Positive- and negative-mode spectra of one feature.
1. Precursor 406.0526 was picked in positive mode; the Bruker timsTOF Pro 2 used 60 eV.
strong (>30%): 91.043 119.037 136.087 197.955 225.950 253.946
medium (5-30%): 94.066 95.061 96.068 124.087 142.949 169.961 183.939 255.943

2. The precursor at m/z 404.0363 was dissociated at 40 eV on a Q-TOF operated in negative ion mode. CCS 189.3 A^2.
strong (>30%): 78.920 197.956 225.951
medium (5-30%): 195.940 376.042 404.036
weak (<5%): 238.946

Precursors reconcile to 405.0453 from 406.0526 as [M+H]+; 405.0436 from 404.0363 as [M-H]-.
Formula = C16H16BrN5O3
Fragments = from the [M+H]+ precursor, 253.946 C9H5BrNO3+; 225.950 C8H5BrNO2+; 197.955 C7H5BrNO+; 136.087 C7H10N3+; 119.037 C5H3N4+
Smiles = Cn1nc(C2CC2)nc1CNC(=O)c1cc(Br)cc2c1NC(=O)CO2
